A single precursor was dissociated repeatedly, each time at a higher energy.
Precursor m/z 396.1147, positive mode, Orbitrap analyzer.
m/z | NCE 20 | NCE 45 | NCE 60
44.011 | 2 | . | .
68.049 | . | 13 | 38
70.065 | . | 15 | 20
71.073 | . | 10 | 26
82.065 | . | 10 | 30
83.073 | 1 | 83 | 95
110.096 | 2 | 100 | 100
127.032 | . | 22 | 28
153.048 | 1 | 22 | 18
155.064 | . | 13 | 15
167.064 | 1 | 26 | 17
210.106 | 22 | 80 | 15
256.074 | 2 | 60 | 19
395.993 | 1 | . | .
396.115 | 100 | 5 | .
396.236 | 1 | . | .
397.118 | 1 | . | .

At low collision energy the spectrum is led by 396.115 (C18H23ClN3O3S+); at high energy, 110.096 (C7H12N+) takes over.
adduct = [M+H]+
fragments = 256.074 C12H15ClNO3+; 210.106 C10H16N3S+; 167.064 C8H11N2S+; 155.064 C7H11N2S+; 153.048 C7H9N2S+; 127.032 C5H7N2S+; 110.096 C7H12N+; 83.073 C5H9N+
formula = C18H22ClN3O3S
smiles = COC(=O)c1ccc(OCCN2CCCC(c3nnc(C)s3)C2)c(Cl)c1
